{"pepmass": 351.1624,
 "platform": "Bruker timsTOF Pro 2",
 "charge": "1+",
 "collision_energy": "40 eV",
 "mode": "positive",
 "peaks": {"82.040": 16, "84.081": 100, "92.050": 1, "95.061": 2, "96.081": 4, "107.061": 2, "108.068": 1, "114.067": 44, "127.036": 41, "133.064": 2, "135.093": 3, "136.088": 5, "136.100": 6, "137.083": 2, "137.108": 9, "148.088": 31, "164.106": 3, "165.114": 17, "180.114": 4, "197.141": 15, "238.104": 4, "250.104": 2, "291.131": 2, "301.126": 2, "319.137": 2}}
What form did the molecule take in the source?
[M+H]+
What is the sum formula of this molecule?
C17H20F2N4O2
What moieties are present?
amide, methoxy, benzene ring, piperidine, aryl fluoride
SMILES:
COCc1n[nH]c(C2CCCCN2C(=O)Cc2c(F)cccc2F)n1
